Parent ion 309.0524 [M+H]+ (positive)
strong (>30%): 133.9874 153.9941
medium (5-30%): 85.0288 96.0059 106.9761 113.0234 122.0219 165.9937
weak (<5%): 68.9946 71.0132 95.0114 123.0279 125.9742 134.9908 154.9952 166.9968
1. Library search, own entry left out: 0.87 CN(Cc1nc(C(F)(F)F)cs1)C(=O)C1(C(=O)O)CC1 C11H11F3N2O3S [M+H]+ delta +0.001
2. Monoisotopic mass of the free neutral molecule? 308.0442
3. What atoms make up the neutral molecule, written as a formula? C11H11F3N2O3S
4. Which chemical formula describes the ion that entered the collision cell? C11H12F3N2O3S+
5. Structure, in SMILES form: CN(Cc1nc(C(F)(F)F)cs1)C(=O)C1CC1C(=O)O
6. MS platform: Bruker timsTOF Pro 2
7. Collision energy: 60 eV
